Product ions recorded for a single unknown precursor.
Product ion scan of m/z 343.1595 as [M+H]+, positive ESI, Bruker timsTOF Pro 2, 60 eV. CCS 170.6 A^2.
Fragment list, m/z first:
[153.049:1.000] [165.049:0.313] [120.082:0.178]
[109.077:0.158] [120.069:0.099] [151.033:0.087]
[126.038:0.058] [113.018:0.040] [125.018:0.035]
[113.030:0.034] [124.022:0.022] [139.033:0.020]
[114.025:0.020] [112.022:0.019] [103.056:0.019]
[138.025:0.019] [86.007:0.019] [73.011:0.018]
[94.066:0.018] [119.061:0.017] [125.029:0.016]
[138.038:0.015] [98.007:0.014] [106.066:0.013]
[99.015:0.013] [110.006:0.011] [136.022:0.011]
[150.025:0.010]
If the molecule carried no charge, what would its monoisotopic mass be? 342.1514
Determine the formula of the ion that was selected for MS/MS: C18H23N4OS+
Note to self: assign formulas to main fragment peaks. 165.049 C8H9N2S+; 153.049 C7H9N2S+; 151.033 C7H7N2S+; 120.082 C8H10N+
How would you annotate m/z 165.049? C8H9N2S+
Which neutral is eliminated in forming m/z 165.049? C10H14N2O
From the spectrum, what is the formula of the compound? C18H22N4OS
Ring/double-bond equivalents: 10
Notes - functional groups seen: amide, secondary amine, benzene ring, imidazole, thiazole
Annotation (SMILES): CC(=O)Nc1ccc(CCNCc2c(C)nc3sc(C)cn23)cc1
Record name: N-(4-{2-[({2,6-dimethylimidazo[2,1-b][1,3]thiazol-5-yl}methyl)amino]ethyl}phenyl)acetamide
